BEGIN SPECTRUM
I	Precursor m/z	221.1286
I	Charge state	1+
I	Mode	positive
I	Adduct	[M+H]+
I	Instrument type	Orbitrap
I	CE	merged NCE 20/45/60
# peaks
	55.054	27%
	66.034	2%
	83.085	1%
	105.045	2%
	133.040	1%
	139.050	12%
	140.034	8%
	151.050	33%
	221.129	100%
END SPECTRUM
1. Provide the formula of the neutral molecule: C12H16N2O2
2. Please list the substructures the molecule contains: carboxylic acid; aniline nitrogen; pyridine; piperidine
3. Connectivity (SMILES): C1CCCC(C)N1c1cc(C(=O)O)ccn1
